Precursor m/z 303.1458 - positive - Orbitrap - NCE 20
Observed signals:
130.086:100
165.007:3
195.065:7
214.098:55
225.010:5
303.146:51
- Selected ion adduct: [M+H]+
- Theoretical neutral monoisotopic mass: 302.1379
- Formula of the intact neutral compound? C15H18N4O3
- What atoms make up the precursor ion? C15H19N4O3+
- What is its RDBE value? 9
- Any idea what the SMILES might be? COCC(=O)NCCCn1nc(-c2cccnc2)ccc1=O
